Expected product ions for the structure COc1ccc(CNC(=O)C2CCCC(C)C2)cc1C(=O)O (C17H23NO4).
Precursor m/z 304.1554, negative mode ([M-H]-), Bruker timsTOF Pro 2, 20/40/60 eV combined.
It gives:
peaks = [(119.050, 28, "C8H7O-"), (140.108, 100, "C8H14NO-"), (230.156, 58, "C15H20NO-"), (260.165, 7, "C16H22NO2-"), (304.154, 8, "C17H22NO4-")]
Ion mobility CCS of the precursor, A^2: 185.8
